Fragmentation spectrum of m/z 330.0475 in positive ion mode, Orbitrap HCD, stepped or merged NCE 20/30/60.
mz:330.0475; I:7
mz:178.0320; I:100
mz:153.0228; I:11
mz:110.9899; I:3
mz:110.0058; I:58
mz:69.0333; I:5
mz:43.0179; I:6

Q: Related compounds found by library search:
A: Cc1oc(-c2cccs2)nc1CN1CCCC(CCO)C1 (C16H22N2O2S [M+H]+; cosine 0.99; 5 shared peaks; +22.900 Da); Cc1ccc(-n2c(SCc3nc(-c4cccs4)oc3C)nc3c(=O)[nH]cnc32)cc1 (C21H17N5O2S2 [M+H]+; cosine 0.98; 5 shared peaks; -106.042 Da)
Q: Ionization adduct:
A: [M+H]+
Q: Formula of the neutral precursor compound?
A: C14H11N5OS2
Q: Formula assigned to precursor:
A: C14H12N5OS2+
Q: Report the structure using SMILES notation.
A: Cc1oc(-c2cccs2)nc1CSc1ncnc2nc[nH]c12
